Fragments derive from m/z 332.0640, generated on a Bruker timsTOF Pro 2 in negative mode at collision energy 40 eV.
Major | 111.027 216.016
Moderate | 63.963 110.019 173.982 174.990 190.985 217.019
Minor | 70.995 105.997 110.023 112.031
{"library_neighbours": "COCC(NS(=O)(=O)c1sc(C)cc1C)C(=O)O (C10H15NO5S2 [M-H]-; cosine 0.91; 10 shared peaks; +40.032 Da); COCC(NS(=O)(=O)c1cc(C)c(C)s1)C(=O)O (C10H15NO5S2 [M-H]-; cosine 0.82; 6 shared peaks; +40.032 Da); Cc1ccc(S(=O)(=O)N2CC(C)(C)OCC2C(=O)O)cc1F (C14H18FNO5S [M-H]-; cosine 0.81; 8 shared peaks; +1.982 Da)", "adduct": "[M-H]-", "neutral_mass": "333.0705", "formula": "C13H19NO5S2", "fragments": "216.016 C8H10NO2S2-; 174.990 C6H7O2S2-; 173.982 C6H6O2S2-; 111.027 C6H7S-; 110.019 C6H6S-; 63.963 O2S-", "smiles": "Cc1cc(C)c(S(=O)(=O)N2CC(C)(C)OCC2C(=O)O)s1"}
